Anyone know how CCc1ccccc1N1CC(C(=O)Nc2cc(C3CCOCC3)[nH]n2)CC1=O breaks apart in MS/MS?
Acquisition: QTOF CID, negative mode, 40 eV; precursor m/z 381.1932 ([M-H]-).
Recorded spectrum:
136.0879 [8%]
166.0984 [14%]
174.0989 [8%]
192.0783 [9%]
202.0906 [5%]
204.1147 [14%]
214.0874 [7%]
218.0933 [4%]
220.1099 [24%]
234.1244 [6%]
248.1047 [100%]
260.1053 [17%]
CCS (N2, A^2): 204.8
